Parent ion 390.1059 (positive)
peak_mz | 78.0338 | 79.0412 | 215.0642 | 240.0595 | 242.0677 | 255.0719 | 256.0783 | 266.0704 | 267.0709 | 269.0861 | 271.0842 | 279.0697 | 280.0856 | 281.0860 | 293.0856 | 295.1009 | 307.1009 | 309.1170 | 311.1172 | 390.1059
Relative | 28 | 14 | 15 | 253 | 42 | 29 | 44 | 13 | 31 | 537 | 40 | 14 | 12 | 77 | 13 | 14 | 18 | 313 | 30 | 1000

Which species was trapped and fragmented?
[M+H]+
Neutral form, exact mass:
389.0980
Assigned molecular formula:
C17H19N5O2S2
Which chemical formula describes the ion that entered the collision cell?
C17H20N5O2S2+
Which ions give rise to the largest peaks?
309.1170 C17H17N4S+, 269.0861 C14H13N4S+, 240.0595 C13H10N3S+
Neutral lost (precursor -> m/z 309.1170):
H3NO2S
Give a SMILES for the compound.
C1CN(c2nc(-c3cccnc3)nc3sc(C)c(C)c23)CC1S(N)(=O)=O
Chemical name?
1-[5,6-dimethyl-2-(pyridin-3-yl)thieno[2,3-d]pyrimidin-4-yl]pyrrolidine-3-sulfonamide
Which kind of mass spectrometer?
Bruker timsTOF Pro 2
Collision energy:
stepped 20/40/60 eV
Collision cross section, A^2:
188.1
